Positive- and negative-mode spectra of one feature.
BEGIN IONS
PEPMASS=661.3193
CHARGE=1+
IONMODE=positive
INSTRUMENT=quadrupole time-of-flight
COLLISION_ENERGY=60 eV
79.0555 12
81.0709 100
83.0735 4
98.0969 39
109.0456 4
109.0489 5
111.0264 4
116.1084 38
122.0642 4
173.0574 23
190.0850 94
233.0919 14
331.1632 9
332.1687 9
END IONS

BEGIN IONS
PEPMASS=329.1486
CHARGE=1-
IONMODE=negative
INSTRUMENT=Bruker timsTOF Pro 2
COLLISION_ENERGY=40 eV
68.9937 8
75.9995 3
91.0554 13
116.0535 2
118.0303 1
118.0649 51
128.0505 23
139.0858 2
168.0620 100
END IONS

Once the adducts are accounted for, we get 330.1560 from 661.3193 as [2M+H]+, 330.1559 from 329.1486 as [M-H]-.
Question: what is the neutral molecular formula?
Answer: C16H21F3N2O2
Question: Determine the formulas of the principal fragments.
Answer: from the [M-H]- precursor, 168.0620 C9H8F2N-, 128.0505 C9H6N-, 118.0649 C8H8N-, 91.0554 C7H7-, 75.9995 C2F2N-
Question: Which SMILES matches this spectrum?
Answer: CC1(C)C(O)CC1NC(=O)NC(Cc1ccccc1)C(F)(F)F
